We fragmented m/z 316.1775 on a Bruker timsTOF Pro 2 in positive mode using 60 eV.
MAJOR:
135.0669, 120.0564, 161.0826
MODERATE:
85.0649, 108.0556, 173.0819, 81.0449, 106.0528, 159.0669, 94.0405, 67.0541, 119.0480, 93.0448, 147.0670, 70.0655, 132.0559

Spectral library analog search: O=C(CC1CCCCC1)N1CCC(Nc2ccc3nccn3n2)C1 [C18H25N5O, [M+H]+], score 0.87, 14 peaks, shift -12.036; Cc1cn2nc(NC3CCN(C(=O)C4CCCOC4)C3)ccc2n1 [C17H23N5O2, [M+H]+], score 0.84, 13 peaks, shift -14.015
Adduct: [M+H]+
Formula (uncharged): C16H21N5O2
Note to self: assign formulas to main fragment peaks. 173.0819 C9H9N4+, 161.0826 C8H9N4+, 135.0669 C6H7N4+, 120.0564 C6H6N3+, 85.0649 C5H9O+
What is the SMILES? O=C(C1CCCCO1)N1CCC(Nc2ccc3nccn3n2)C1
